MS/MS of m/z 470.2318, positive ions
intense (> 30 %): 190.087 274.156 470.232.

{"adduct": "[M+H]+", "neutral_mass": "469.2245", "candidate_formulas": "C14H31N9O9 (+0.1 ppm), C25H32ClN5O2 (+0.2 ppm), C20H32ClF4N5O (+2.9 ppm); 77 CHNOPSFCl formulas within 5 ppm", "formula": "C25H32ClN5O2", "fragments": "274.156 C15H20N3O2+", "groups": "tertiary amine, aniline nitrogen, benzene ring, piperazine, aryl chloride", "smiles": "CCc1nn(CCCN2CCN(c3cccc(Cl)c3)CC2)c(=O)n1CCOc1ccccc1", "name": "nefazodone", "instrument": "Orbitrap ID-X", "collision_energy": "NCE 20%"}
